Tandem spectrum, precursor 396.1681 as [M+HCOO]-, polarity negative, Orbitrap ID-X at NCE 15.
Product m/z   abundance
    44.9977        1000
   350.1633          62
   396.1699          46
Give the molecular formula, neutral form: C19H21N5O2
Fragment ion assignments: 350.1633 C19H20N5O2-
Losses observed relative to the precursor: CH2O2 (formic acid from the adduct) to 350.1633
Anyone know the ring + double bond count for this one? 12
Structural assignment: O=C(c1cccc(NCc2cnc3ccnn3c2)c1)N1CCCC(O)C1
